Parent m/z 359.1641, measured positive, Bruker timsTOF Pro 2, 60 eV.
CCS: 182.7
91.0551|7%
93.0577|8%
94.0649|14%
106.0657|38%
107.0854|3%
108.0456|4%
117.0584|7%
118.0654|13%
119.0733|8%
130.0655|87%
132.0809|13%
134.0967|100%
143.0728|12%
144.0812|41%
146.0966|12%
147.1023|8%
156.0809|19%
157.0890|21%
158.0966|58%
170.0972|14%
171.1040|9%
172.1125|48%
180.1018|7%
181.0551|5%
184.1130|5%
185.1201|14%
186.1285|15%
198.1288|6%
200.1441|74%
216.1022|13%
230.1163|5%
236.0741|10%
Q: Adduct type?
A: [M+NH4]+
Q: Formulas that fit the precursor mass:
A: C16H23NO5S (+1.7 ppm), C16H24ClN3OS (-7.6 ppm), C12H25ClN3O4P (+9.2 ppm); 53 CHNOPSFCl formulas within 10 ppm
Q: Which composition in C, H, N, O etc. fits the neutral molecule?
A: C16H23NO5S
Q: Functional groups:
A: carboxylic acid; methoxy; aniline nitrogen; sulfonamide; benzene ring
Q: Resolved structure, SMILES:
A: COC1(CS(=O)(=O)Nc2ccc(C(C)(C)C(=O)O)cc2)CCC1
